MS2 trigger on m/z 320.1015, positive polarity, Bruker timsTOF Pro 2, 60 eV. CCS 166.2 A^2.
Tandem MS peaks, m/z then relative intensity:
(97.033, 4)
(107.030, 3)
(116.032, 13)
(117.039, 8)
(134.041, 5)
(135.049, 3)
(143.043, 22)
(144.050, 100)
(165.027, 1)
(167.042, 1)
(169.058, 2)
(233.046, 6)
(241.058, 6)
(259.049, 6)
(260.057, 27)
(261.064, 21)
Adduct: [M+H]+
Neutral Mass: 319.0932
Precursor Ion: C16H13F3N3O+
Fragments: 261.064 C14H8F3N2+, 260.057 C14H7F3N2+, 259.049 C14H6F3N2+
Formula: C16H12F3N3O
Rdbe: 11
Groups: amide; aniline nitrogen; nitrile; benzene ring; aryl fluoride
Smiles: CC(=O)Nc1cc(F)c(F)cc1NCc1cc(F)ccc1C#N
Name: N-(2-{[(2-cyano-5-fluorophenyl)methyl]amino}-4,5-difluorophenyl)acetamide
